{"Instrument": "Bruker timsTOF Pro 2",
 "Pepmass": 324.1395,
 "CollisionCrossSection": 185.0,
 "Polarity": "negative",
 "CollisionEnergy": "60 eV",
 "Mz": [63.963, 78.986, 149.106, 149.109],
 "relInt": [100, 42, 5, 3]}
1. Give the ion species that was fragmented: [M-H]-
2. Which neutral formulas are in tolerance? C15H21ClFN5 (-0.5 ppm), C15H23N3O3S (+2.3 ppm), C13H28NO4PS (-2.7 ppm), C13H25F2N3S2 (+3.0 ppm), C13H20FN7S (-5.3 ppm); 36 CHNOPSFCl formulas within 10 ppm
3. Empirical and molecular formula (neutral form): C15H23N3O3S
4. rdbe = 6
5. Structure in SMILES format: CCN(CC)c1ccc(C(=O)NC2(C)CCS(=O)(=O)C2)cn1
